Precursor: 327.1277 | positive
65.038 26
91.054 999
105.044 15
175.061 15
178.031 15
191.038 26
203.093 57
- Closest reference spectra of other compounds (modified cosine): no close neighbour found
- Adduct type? [M+H]+
- Formula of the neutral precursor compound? C17H18N4OS
- Fragmentation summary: 203.093 C10H11N4O+, 91.054 C7H7+
- Are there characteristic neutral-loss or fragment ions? 91.054 = benzyl/tropylium
- Suggested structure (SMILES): OCCCn1c(SCc2ccccc2)nnc1-c1cccnc1
- Name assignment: 3-[3-(benzylsulfanyl)-5-(3-pyridinyl)-4H-1,2,4-triazol-4-yl]-1-propanol
- Instrument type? Orbitrap ID-X
- Which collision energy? 60% (normalized)
